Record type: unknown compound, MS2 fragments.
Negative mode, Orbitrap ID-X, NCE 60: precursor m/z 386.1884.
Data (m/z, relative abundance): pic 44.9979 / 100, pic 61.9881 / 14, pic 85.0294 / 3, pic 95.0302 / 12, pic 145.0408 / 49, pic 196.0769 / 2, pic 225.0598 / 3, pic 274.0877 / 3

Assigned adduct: [M+HCOO]-. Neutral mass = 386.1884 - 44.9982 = 341.1902 Da.
Elemental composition C20H24FN3O (-0.4 ppm, RDBE 10), picked from 15 formulas within 5 ppm.
Explaining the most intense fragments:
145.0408 C8H5N2O-, loss of C13H20FNO2
95.0302 C6H4F-, loss of C15H21N3O3
Proposed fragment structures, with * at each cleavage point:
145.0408 *C1Nc2ccccc2C(=O)N1*
95.0302 *c1cccc(F)c1
Result: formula C20H24FN3O, SMILES CCN(CC)CCN1C(=O)c2ccccc2NC1c1cccc(F)c1
